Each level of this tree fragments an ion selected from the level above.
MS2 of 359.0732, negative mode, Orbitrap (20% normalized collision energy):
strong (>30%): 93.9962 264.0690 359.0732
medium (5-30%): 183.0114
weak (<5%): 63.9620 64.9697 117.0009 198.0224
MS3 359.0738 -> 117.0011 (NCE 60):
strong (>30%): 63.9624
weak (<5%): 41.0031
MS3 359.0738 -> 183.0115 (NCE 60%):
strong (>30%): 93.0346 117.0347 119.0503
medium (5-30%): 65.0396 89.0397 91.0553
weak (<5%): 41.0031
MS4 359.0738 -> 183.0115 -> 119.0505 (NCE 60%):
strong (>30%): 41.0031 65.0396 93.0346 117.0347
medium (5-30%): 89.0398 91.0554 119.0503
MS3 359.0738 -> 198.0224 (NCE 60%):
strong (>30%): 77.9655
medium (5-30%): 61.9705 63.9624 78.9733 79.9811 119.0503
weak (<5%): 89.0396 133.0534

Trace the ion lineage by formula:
C14H19N2O5S2- -(C10H14N2O3S)-> C4H5O2S-
C14H19N2O5S2- -(C6H12N2O2S)-> C8H7O3S- -(O2S)-> C8H7O-
C14H19N2O5S2- -(C6H11NO2S)-> C8H8NO3S-
Question: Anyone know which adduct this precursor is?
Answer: [M-H]-
Question: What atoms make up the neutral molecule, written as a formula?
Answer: C14H20N2O5S2
Question: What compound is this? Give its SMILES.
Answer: O=S(=O)(NC)C1CCN(S(=O)(=O)c2cccc3c2OCC3)CC1
